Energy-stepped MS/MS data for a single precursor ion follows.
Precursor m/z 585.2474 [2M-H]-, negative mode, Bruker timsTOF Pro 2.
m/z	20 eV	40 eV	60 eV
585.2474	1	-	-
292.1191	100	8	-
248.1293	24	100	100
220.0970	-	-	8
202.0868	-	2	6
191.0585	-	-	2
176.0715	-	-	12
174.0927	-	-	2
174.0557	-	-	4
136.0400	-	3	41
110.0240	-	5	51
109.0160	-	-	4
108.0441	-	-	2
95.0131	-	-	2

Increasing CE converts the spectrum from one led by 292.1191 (C15H18NO5-) to one led by 248.1293 (C14H18NO3-).
fragments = 292.1191 C15H18NO5-; 248.1293 C14H18NO3-; 176.0715 C10H10NO2-; 136.0400 C7H6NO2-; 110.0240 C5H4NO2-
formula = C15H19NO5
smiles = o1c(C(=O)O)ccc1C(=O)NC1CC(OCC)C12CCC2
